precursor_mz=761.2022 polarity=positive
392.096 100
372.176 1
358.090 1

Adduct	[2M+Na]+
Formula	C18H16FN5OS
Instrument	Bruker timsTOF Pro 2
Collision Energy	20/40/60 eV combined
Ccs	260.4
